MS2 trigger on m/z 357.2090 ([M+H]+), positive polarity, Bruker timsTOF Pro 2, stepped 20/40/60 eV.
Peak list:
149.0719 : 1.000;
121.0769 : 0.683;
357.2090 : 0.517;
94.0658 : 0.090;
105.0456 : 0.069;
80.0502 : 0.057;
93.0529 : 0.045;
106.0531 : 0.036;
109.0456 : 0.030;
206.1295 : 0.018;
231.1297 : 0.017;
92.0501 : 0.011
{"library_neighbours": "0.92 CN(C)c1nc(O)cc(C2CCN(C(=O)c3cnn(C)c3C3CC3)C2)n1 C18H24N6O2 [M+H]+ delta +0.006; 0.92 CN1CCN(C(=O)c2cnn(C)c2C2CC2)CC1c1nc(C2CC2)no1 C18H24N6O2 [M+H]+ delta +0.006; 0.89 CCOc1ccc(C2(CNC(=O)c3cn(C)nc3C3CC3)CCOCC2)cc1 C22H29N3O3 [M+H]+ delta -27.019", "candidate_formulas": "C12H27ClF2N8 (+0.6 ppm), C14H33ClN4O2S (+1.3 ppm), C20H25FN4O (+1.4 ppm), C17H26F2N4O2 (-1.9 ppm), C20H28N4S (-4.9 ppm); 44 CHNOPSFCl formulas within 10 ppm", "formula": "C20H25FN4O", "precursor_ion": "C20H26FN4O+", "fragments": "149.0719 C8H9N2O+; 106.0531 C6H6N2+", "groups": "amide; tertiary amine; benzene ring; pyrazole; aryl fluoride", "smiles": "Cn1ncc(C(=O)N2CCCN(Cc3ccc(F)cc3)CC2)c1C1CC1"}
